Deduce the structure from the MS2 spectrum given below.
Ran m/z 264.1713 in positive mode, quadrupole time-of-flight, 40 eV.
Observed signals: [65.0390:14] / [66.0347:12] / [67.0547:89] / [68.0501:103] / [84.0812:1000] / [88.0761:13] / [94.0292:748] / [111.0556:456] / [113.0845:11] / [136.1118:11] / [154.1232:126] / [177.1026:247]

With [M+H]+ as the ion type, we get M = 264.1713 - 1.0073 = 263.1640.
Searched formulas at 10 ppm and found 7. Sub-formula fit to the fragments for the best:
C14H21N3O2 +2.5 ppm, 100%
C12H26NO3P -3.8 ppm, 72%
C9H22ClN7 +5.7 ppm, 83%
C7H18FN9O +8.3 ppm, 74%
C14H21N3O2 was retained as the molecular formula: +2.5 ppm, RDBE 6, best fragment agreement.
Fragment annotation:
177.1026 C10H13N2O+, loss of C4H9NO
154.1232 C9H16NO+, loss of C5H6N2O
111.0556 C5H7N2O+, loss of C9H15NO
94.0292 C5H4NO+, loss of C9H18N2O
84.0812 C5H10N+, loss of C9H12N2O2
The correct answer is N-[(1R,2S)-2-(3-hydroxypyrrolidin-1-yl)cyclopentyl]-1H-pyrrole-2-carboxamide, C14H21N3O2, SMILES O=C(NC1CCCC1N1CCC(O)C1)c1ccc[nH]1.
